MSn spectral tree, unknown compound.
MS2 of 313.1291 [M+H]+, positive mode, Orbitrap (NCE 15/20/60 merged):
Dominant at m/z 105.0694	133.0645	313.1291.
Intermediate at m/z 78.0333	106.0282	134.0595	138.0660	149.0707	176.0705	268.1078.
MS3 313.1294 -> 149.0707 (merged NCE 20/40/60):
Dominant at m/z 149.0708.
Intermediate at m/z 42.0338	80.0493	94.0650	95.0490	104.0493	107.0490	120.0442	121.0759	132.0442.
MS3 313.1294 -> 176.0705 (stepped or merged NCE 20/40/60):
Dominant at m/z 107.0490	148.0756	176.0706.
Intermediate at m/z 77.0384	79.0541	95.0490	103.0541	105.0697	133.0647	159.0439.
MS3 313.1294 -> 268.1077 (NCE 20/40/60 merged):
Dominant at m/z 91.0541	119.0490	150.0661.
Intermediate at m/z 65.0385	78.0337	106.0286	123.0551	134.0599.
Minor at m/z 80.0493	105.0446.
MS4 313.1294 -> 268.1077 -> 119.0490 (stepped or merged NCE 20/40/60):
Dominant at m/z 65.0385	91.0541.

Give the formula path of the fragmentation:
C16H17N4O3+ -(C8H8N2O2)-> C8H9N2O+
C16H17N4O3+ -(C6H7N3O)-> C10H10NO2+
C16H17N4O3+ -(CH3NO)-> C15H14N3O2+ -(C7H7N3O)-> C8H7O+
Q: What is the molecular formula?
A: C16H16N4O3
Q: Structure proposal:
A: CC(=NNC(=O)c1cccnc1)c1ccccc1OCC(N)=O
